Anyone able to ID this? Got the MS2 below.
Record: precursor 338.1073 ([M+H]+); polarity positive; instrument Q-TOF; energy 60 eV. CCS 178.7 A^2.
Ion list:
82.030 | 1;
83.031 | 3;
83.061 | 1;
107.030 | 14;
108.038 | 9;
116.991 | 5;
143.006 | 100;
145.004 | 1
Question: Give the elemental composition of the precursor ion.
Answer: C16H18ClFN3O2+
Question: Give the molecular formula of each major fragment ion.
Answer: 143.006 C7H5ClF+, 108.038 C7H5F+, 107.030 C7H4F+
Question: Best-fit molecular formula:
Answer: C16H17ClFN3O2
Question: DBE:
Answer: 9
Question: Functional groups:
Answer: amide; tertiary amine; benzene ring; piperazine; aryl fluoride; aryl chloride
Question: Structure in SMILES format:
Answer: Cc1cc(C(=O)N2CCN(Cc3c(F)cccc3Cl)CC2)on1
